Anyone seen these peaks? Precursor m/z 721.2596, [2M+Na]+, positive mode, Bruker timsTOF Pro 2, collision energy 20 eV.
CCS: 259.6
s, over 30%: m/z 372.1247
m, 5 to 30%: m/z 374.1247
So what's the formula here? C18H23NO4S.
